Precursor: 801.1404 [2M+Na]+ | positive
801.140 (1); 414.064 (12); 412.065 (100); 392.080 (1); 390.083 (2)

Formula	C16H15ClF3N3O3
Precursor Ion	C32H30Cl2F6N6NaO6+
Rdbe	9
Instrument	Bruker timsTOF Pro 2
Collision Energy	20 eV
Ccs	261.8
